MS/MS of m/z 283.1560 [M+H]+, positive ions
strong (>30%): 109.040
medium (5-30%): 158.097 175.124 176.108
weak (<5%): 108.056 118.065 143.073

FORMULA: C16H18N4O
PRECURSOR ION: C16H19N4O+
NAME: 3-(2-methyl-1-phenylpropan-2-yl)-5-(5-methyl-1H-pyrazol-3-yl)-1,2,4-oxadiazole
SMILES: Cc1cc(-c2nc(C(C)(C)Cc3ccccc3)no2)n[nH]1
INSTRUMENT: Bruker timsTOF Pro 2
COLLISION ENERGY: 40 eV
CCS: 165.0
